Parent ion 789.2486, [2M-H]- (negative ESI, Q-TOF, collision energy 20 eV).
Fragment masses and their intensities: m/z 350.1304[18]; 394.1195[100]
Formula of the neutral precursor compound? C21H18FN3O4
Proposed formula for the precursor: C42H35F2N6O8-
